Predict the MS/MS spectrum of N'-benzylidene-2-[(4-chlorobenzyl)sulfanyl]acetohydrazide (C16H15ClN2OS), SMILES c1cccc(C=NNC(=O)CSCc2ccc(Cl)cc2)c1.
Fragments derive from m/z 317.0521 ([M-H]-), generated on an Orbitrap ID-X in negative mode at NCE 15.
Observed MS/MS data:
strong (>30%): 119.0607
medium (5-30%): 91.0546 161.0711 283.0633 317.0509
weak (<5%): 58.0292
